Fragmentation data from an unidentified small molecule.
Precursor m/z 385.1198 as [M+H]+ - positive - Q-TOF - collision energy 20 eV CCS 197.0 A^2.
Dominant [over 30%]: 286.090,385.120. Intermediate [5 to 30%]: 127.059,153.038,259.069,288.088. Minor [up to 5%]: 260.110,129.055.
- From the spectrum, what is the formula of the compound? C18H19F3N2O2S
- Proposed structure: CCc1sc(C(=O)Nc2cc(C(=O)NCC(F)(F)F)ccc2C)cc1C
